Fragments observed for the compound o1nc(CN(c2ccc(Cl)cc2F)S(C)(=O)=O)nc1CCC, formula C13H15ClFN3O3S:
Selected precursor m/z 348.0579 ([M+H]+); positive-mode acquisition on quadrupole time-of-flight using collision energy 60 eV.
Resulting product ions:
156.002 100 C7H4ClFN+
158.016 12 C7H6ClFN+
159.006 12
128.991 7 C6H3ClF+
111.000 6 C6H4Cl+
135.995 6 C7H3ClN+
164.002 4
190.042 2
102.034 2
